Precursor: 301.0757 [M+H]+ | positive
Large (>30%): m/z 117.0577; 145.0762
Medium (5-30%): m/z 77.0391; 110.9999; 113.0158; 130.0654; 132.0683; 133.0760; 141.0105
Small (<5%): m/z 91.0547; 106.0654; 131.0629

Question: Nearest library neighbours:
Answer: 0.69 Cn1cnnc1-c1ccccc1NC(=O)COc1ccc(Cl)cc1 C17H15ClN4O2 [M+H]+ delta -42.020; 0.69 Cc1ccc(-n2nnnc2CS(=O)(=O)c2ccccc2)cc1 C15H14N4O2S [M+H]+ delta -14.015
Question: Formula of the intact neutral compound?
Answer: C16H13ClN2O2
Question: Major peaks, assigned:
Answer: 145.0762 C9H9N2+, 141.0105 C7H6ClO+, 133.0760 C8H9N2+, 132.0683 C8H8N2+, 117.0577 C8H7N+, 113.0158 C6H6Cl+, 110.9999 C6H4Cl+, 77.0391 C6H5+
Question: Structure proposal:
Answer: N#CCc1ccccc1NC(=O)COc1cccc(Cl)c1
Question: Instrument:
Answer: Bruker timsTOF Pro 2
Question: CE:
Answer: 40 eV
Question: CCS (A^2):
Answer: 172.6
